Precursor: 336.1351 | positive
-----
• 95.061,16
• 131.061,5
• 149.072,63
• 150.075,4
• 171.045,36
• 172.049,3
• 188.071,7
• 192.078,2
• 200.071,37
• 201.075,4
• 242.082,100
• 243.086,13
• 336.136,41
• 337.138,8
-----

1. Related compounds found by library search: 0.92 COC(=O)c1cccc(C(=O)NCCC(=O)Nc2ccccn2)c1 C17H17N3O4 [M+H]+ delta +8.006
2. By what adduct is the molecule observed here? [M+H]+
3. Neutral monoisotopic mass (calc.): 335.1270
4. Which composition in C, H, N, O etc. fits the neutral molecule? C19H17N3O3
5. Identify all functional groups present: amide, benzene ring, pyridine, furan
6. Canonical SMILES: O=C(CCNC(=O)c1occc1-c1ccccc1)Nc1ccccn1
7. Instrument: Bruker timsTOF Pro 2
8. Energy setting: 20 eV
9. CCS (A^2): 176.2
